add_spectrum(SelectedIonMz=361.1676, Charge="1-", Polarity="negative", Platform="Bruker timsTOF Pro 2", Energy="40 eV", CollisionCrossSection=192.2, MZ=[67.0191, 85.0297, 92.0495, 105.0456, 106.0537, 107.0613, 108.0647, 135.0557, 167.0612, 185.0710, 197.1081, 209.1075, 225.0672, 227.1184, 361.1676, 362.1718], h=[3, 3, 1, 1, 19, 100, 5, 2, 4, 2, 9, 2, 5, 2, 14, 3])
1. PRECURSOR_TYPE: [M-H]-
2. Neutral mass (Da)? 362.1743
3. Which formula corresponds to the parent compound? C21H22N4O2
4. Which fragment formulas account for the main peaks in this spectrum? 197.1081 C13H13N2-, 107.0613 C6H7N2-, 106.0537 C6H6N2-
5. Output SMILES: c1(NC(=O)C2CCOC2c2cnn(Cc3ccccc3)c2)ccnc(C)c1
